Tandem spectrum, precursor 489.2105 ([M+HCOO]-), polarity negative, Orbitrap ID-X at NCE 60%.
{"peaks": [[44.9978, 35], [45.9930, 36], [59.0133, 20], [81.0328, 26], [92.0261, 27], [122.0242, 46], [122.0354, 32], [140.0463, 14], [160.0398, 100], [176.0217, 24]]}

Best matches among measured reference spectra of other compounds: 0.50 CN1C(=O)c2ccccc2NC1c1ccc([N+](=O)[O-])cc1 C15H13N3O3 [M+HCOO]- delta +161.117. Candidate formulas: C21H28N6O5 (+0.4 ppm), C18H29FN6O6 (-2.2 ppm), C26H30F2O4 (+2.4 ppm), C11H26F6N10O2 (-4.8 ppm); 72 CHNOPSFCl formulas within 5 ppm. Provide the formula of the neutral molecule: C21H28N6O5. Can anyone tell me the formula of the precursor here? C22H29N6O7-. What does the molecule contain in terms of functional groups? amide, nitro, urea, benzene ring, morpholine, pyrazole. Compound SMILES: CCC(NC(=O)Nc1cnn(CC(=O)N2CC(C)OC(C)C2)c1)c1cccc([N+](=O)[O-])c1.
